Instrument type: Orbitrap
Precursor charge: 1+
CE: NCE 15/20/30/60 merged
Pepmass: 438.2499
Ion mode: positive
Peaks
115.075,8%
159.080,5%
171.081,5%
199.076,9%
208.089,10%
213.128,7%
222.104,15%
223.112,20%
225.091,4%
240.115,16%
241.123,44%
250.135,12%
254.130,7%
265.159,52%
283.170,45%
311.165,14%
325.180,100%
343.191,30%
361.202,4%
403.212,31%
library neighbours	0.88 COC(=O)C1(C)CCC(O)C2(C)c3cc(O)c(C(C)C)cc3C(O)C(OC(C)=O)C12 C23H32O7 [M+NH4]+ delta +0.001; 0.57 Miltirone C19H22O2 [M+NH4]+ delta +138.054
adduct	[M+NH4]+
candidate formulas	C16H30ClFN8O2 (-0.8 ppm), C21H37FO3S2 (-1.8 ppm), C23H32O7 (+3.0 ppm), C12H31F2N8O4P (-3.1 ppm), C23H33ClN2O3 (-4.5 ppm); 52 CHNOPSFCl formulas within 5 ppm
formula	C23H32O7
class	Lipids and lipid-like molecules > Prenol lipids > Diterpenoids
smiles	COC(=O)C1(C)CCC(O)C2(C)c3c(O)cc(C(C)C)cc3C(O)C(OC(C)=O)C12
